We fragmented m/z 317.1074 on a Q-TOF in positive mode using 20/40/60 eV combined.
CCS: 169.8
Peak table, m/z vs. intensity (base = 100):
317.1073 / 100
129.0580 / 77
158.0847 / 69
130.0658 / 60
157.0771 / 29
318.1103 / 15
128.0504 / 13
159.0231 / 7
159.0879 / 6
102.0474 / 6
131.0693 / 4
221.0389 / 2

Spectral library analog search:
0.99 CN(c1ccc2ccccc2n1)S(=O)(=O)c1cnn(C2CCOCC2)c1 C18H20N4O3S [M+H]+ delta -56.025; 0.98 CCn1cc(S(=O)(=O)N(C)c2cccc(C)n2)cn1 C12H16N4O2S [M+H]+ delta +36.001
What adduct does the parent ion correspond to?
[M+H]+
Which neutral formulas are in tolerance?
C10H19F2N2O5P (+0.5 ppm), C13H23Cl2FO3 (-2.2 ppm), C15H16N4O2S (+2.3 ppm), C9H16ClF3N6O (-7.9 ppm), C18H18FO2P (-8.6 ppm); 62 CHNOPSFCl formulas within 10 ppm
Formula:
C15H16N4O2S
Give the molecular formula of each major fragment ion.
158.0847 C10H10N2+, 157.0771 C10H9N2+, 130.0658 C9H8N+, 129.0580 C9H7N+, 128.0504 C9H6N+
Ring/double-bond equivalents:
10
Groups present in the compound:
sulfonamide, benzene ring, pyridine, pyrazole
What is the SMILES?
CCn1cc(S(=O)(=O)N(C)c2ccc3ccccc3n2)cn1
